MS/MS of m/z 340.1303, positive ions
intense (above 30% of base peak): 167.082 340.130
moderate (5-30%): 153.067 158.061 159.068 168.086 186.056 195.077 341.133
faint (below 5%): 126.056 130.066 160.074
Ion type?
[M+H]+
What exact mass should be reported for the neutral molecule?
339.1219
Deduce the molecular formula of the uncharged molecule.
C18H17N3O4
Q: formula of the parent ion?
C18H18N3O4+
Fragment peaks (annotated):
186.056 C11H8NO2+, 167.082 C8H11N2O2+, 153.067 C7H9N2O2+
Substructure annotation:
amide; imide; benzene ring; pyridine; pyrrolidine
Structure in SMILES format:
O=C1C2CN(C(=O)Cn3ccc(=O)c4ccccc43)CC2C(=O)N1C
MS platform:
Bruker timsTOF Pro 2
Collision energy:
40 eV
CCS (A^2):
176.6
